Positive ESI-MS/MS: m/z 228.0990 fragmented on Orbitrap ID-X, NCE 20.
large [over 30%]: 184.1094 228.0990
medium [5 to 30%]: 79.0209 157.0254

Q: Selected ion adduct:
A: [M+Na]+
Q: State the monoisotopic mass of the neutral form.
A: 205.1103
Q: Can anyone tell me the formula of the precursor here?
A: C12H15NNaO2+
Q: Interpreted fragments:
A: 184.1094 C11H15NNa+, 157.0254 C8H6NaO2+
Q: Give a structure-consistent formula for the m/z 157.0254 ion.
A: C8H6NaO2+
Q: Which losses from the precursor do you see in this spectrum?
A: CO2 (carbon dioxide) to 184.1094; C4H9N (pyrrolidine) to 157.0254
Q: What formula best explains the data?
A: C12H15NO2
Q: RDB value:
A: 6
Q: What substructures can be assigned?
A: carboxylic acid, tertiary amine, benzene ring, pyrrolidine
Q: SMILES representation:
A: O=C(O)C(c1ccccc1)N1CCCC1
